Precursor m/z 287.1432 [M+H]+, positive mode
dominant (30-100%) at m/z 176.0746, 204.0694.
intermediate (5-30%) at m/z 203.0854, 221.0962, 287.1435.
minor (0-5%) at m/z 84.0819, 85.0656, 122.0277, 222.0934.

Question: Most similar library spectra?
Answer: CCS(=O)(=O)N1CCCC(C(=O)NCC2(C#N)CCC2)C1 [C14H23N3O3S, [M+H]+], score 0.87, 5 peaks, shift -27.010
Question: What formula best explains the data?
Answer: C13H22N2O3S
Question: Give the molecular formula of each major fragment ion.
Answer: 221.0962 C8H17N2O3S+; 204.0694 C8H14NO3S+; 176.0746 C7H14NO2S+
Question: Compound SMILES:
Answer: C#CC(C)(C)NC(=O)C1CCCN(S(=O)(=O)CC)C1
Question: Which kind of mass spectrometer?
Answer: Bruker timsTOF Pro 2
Question: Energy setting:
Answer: 20 eV
Question: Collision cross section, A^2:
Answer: 159.1
